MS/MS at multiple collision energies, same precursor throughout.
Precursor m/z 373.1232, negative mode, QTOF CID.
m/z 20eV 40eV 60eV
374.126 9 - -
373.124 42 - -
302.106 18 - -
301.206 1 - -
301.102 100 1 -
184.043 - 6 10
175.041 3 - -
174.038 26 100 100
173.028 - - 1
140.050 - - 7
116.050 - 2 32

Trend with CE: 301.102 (C16H17N2O2S-) dominant early, 174.038 (C10H8NS-) dominant late.
Adduct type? [M-H]-. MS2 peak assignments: 301.102 C16H17N2O2S-; 174.038 C10H8NS-; 116.050 C8H6N-. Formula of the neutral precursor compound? C19H22N2O4S. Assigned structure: Cc1ccccc1-c1nc(C(=O)N(CCC(=O)O)CC2CCCO2)cs1.
